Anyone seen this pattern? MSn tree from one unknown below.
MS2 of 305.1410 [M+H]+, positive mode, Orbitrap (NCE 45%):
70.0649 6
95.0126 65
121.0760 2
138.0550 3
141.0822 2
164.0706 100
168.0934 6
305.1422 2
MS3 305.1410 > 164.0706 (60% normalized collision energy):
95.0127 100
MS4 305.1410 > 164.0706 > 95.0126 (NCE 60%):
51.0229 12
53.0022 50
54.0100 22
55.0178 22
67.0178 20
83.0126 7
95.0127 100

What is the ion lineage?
C15H18FN4O2+ -(C6H8FN3)-> C9H10NO2+ -(C4H7N)-> C5H3O2+
Formula: C15H17FN4O2
Smiles: O=C(c1ccco1)N1CCN(c2ncnc(CC)c2F)CC1
